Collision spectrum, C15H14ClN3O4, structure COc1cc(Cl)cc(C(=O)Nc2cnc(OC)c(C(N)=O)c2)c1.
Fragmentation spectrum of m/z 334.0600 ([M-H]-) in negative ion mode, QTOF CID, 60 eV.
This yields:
107.0258	14;
135.0203	100;
160.0149	10;
178.0259	24
